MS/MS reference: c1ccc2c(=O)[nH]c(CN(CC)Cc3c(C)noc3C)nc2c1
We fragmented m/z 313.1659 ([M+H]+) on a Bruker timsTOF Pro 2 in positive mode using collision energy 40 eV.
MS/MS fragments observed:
Big peaks [> 30 %]: 147.056 [C8H7N2O+] 110.060 [C6H8NO+] 68.049 [C4H6N+]
Mid-size peaks [5–30 %]: 204.114 [C11H14N3O+] 202.098 [C11H12N3O+]
Small peaks [≤ 5 %]: 132.045 [C8H6NO+] 120.044 [C7H6NO+]
